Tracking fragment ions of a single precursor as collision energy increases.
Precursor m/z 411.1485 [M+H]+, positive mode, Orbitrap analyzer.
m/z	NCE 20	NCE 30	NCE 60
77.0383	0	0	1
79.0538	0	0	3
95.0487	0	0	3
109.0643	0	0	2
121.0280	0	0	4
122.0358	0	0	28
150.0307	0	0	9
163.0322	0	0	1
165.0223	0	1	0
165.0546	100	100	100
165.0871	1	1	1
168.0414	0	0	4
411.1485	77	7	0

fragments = 165.0546 C9H9O3+
formula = C21H22N4O3S
smiles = COc1cccc(C(=O)N2CCN(c3ccc(-c4cccs4)nn3)CC2)c1OC
